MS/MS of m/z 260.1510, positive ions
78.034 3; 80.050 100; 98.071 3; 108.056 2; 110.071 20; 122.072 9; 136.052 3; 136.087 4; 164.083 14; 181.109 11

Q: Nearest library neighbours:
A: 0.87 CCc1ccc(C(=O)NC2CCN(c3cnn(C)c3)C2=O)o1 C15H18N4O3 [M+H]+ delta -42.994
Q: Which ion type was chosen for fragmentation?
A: [M+H]+
Q: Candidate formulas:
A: C13H17N5O (+1.6 ppm), C13H25NS2 (+3.4 ppm), C11H22N3O2P (-4.8 ppm), C12H22ClN3O (-5.5 ppm); 8 CHNOPSFCl formulas within 10 ppm
Q: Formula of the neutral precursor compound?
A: C13H17N5O
Q: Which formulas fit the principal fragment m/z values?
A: 181.109 C8H13N4O+, 164.083 C8H10N3O+, 136.087 C7H10N3+, 122.072 C6H8N3+, 110.071 C5H8N3+, 80.050 C5H6N+, 78.034 C5H4N+
Q: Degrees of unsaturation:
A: 8
Q: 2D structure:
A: Cn1cc(N2CCC(NCc3cc[nH]c3)C2=O)cn1
Q: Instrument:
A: Bruker timsTOF Pro 2
Q: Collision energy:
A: 40 eV
Q: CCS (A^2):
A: 161.7
